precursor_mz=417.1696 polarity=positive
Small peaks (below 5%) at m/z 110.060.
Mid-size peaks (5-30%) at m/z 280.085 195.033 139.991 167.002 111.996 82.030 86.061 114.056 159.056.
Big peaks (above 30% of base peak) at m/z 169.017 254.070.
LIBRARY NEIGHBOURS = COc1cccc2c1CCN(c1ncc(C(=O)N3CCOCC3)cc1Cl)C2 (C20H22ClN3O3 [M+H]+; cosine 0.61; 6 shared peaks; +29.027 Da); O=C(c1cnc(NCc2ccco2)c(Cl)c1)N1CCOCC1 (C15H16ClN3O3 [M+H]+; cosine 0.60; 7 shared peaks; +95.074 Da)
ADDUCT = [M+H]+
FORMULA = C21H25ClN4O3
FRAGMENTS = 280.085 C13H15ClN3O2+; 254.070 C11H13ClN3O2+; 195.033 C9H8ClN2O+; 169.017 C7H6ClN2O+; 167.002 C7H4ClN2O+; 139.991 C6H3ClNO+; 111.996 C5H3ClN+; 82.030 C4H4NO+
SMILES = Cc1ccnc(OC2CCN(c3ncc(C(=O)N4CCOCC4)cc3Cl)CC2)c1
INSTRUMENT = Bruker timsTOF Pro 2
COLLISION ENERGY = 60 eV
CCS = 196.6
